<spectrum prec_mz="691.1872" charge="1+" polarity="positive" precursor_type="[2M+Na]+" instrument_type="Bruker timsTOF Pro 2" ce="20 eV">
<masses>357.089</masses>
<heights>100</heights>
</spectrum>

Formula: C16H18N2O4S
Rdbe: 9
